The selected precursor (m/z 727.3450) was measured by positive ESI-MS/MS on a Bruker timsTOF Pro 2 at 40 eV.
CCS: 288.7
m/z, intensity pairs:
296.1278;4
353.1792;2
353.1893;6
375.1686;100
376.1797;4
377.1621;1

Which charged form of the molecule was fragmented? [2M+Na]+
Neutral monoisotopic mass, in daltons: 352.1787
Identify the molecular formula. C21H24N2O3
Assign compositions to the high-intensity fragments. 375.1686 C21H24N2NaO3+; 296.1278 C18H18NO3+
RDB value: 11
Present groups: amide, benzene ring
SMILES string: CC(C)COc1ccc(C(=O)Nc2cccc(C(=O)NC3CC3)c2)cc1
Structure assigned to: N-[3-(cyclopropylcarbamoyl)phenyl]-4-(2-methylpropoxy)benzamide
